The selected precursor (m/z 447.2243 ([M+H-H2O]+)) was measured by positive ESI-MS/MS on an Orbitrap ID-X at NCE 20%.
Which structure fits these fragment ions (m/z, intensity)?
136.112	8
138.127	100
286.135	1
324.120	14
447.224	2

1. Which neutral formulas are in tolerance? C28H30F2N2O2 (+0.1 ppm), C26H35F2O3P (-3.4 ppm), C28H33FN2OS (-4.7 ppm), C22H35ClF2N2O4 (+4.8 ppm); 94 CHNOPSFCl formulas within 5 ppm
2. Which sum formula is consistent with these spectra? C28H30F2N2O2
3. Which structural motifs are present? ketone; tertiary amine; benzene ring; aryl fluoride
4. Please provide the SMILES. CC1(C)C=C(CN2CC(=Cc3ccc(F)cc3)C(=O)C(=Cc3ccc(F)cc3)C2)C(C)(C)N1O
